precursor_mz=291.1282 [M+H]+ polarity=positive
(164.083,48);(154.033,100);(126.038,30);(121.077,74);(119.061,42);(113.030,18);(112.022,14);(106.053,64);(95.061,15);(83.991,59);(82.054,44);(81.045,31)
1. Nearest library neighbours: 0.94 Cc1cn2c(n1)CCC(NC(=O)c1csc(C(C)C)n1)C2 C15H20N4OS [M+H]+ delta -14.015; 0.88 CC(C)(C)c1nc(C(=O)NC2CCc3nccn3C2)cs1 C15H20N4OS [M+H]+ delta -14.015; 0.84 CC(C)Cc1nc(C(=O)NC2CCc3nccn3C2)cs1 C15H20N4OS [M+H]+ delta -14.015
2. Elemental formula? C14H18N4OS
3. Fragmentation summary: 154.033 C7H8NOS+; 121.077 C7H9N2+; 106.053 C6H6N2+
4. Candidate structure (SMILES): CC(C)c1nc(C(=O)NC2CCc3nccn3C2)cs1
5. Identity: N-{5H,6H,7H,8H-imidazo[1,2-a]pyridin-6-yl}-2-(propan-2-yl)-1,3-thiazole-4-carboxamide
6. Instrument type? Bruker timsTOF Pro 2
7. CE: 60 eV
8. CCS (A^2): 173.1
